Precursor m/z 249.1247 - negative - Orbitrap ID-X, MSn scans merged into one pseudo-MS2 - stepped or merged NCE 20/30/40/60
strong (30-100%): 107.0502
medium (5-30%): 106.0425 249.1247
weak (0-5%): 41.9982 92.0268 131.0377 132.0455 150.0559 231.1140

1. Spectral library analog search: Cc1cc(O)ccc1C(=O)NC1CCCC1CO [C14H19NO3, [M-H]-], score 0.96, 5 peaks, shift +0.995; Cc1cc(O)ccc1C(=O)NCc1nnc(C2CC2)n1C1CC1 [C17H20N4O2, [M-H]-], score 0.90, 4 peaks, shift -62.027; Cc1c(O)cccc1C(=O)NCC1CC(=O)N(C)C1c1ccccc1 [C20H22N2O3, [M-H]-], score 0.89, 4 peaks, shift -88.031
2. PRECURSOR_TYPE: [M-H]-
3. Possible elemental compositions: C13H18N2O3 (+0.9 ppm), C11H20F2N2S (+1.8 ppm), C8H19ClN6O (+4.4 ppm); 4 CHNOPSFCl formulas within 5 ppm
4. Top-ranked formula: C13H18N2O3
5. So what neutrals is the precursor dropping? H2O (water) to 231.1140
6. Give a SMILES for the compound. Cc1cc(C(=O)NCCCCC(N)=O)ccc1O
